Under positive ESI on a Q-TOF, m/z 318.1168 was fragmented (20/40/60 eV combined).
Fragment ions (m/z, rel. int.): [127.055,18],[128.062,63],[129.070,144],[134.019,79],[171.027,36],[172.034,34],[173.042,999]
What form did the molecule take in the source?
[M+H]+
Formulas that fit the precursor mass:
C15H13F2N5O (+2.2 ppm), C17H19NO3S (+3.0 ppm), C16H22Cl2FN (-5.7 ppm), C10H20FNO9 (-8.5 ppm), C8H18F2N5O4P (+9.7 ppm); 47 CHNOPSFCl formulas within 10 ppm
Determine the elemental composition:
C17H19NO3S
What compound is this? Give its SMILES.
COC(=O)C1CC(O)CN1Cc1cc(-c2ccccc2)cs1
Which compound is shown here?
methyl (2S,4S)-4-hydroxy-1-[(4-phenylthiophen-2-yl)methyl]pyrrolidine-2-carboxylate
